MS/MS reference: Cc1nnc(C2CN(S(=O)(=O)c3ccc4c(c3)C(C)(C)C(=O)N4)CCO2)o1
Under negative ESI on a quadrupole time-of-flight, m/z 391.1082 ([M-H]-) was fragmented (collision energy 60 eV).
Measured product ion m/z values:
144.0455   0.17 C9H6NO-
159.0688   1.00
160.0404   0.09
175.0641   0.14
CCS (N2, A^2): 190.2
